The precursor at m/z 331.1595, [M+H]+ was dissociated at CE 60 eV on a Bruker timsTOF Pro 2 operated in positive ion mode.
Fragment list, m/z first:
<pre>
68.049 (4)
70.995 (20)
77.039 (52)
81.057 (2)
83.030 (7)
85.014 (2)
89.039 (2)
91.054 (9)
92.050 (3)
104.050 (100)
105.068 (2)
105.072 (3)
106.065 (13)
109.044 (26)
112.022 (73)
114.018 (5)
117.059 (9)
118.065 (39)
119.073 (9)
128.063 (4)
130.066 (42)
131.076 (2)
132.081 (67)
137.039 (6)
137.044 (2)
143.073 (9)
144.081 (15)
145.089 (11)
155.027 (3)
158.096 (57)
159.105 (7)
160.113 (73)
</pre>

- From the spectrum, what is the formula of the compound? C17H22N4OS
- SMILES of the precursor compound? Cc1ncc(CNC(=O)NC2CCCN(c3ccccc3)C2)s1
